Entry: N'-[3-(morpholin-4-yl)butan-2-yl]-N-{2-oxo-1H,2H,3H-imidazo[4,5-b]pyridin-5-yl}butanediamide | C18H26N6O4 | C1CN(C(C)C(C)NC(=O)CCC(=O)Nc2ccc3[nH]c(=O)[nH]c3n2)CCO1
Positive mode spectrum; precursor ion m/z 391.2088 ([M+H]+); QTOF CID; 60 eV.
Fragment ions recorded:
72.082(9%) (C4H10N+) / 100.040(36%) (C4H6NO2+) / 134.036(64%) (C6H4N3O+) / 142.123(51%) (C8H16NO+) / 151.062(19%) (C6H7N4O+) / 187.062(100%) (C9H7N4O+) / 205.073(17%) (C9H9N4O2+) / 214.073(10%) (C10H8N5O+)
CCS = 194.3
